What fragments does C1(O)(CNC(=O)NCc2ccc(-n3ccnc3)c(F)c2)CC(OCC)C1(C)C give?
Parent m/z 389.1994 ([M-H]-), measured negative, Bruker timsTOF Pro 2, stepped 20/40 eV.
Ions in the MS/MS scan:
198.1118/100 [C10H16NO3-] 172.1341/81 [C9H18NO2-] 216.0572/74 126.0922/45 [C7H12NO-] 198.1175/41 [C10H15FN2O-] 273.0806/26 [C13H10FN4O2-] 273.0754/22 216.0641/19
Ion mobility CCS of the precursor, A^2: 203.8
